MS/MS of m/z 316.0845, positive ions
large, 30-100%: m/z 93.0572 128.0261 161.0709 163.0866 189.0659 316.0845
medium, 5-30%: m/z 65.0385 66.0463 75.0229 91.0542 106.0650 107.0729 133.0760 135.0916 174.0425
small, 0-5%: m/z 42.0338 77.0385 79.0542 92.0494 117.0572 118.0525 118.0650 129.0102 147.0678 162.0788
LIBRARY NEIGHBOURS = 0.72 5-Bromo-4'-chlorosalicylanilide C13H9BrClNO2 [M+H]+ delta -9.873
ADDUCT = [M+H]+
CANDIDATE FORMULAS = C16H14ClN3O2 (-0.7 ppm), C7H16ClFN7O2P (-1.1 ppm), C11H15Cl2N7 (+2.0 ppm); 23 CHNOPSFCl formulas within 5 ppm
FORMULA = C16H14ClN3O2
FRAGMENTS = 189.0659 C10H9N2O2+; 163.0866 C9H11N2O+; 161.0709 C9H9N2O+; 133.0760 C8H9N2+; 128.0261 C6H7ClN+; 107.0729 C7H9N+; 93.0572 C6H7N+; 75.0229 C6H3+
RDBE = 11
GROUPS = lactam; urea; benzene ring; aryl chloride
SMILES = CN1C(=O)Cc2cc(NC(=O)Nc3cccc(Cl)c3)ccc21
INSTRUMENT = Orbitrap ID-X, MSn scans merged into one pseudo-MS2
COLLISION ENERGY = merged NCE 20/30/40/60
